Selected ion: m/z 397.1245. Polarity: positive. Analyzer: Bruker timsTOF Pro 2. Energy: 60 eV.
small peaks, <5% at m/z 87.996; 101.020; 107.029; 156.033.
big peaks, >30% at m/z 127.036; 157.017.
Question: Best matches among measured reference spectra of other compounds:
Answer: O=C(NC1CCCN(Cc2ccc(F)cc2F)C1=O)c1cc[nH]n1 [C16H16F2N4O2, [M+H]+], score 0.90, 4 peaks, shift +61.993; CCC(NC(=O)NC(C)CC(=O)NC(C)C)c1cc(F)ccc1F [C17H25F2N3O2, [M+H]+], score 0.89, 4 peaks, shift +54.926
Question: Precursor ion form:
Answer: [M+H]+
Question: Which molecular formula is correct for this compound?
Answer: C18H19ClF2N4O2
Question: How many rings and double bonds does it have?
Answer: 10
Question: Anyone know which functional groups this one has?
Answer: amide, lactam, benzene ring, pyrazole, aryl fluoride, aryl chloride
Question: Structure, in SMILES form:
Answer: Clc1c(C(=O)NC2CCCN(Cc3ccc(F)cc3F)C2=O)nn(C)c1C
Question: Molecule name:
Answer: 4-chloro-N-{1-[(2,4-difluorophenyl)methyl]-2-oxopiperidin-3-yl}-1,5-dimethyl-1H-pyrazole-3-carboxamide
